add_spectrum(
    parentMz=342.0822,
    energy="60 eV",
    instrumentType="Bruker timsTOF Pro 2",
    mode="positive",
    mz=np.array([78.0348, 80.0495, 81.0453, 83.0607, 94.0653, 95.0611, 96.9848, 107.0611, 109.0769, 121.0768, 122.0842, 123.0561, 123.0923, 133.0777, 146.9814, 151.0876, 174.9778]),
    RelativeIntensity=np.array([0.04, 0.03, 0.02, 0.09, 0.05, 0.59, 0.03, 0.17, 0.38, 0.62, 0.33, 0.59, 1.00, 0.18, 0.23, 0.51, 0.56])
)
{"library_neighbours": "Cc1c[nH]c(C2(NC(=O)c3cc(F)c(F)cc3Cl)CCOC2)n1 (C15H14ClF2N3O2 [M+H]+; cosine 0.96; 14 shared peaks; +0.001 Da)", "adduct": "[M+H]+", "formula": "C15H14ClF2N3O2", "fragments": "146.9814 C6H2ClF2+; 122.0842 C7H10N2+; 83.0607 C4H7N2+", "smiles": "Cc1c[nH]c(C2(NC(=O)c3cc(F)c(Cl)cc3F)CCOC2)n1"}
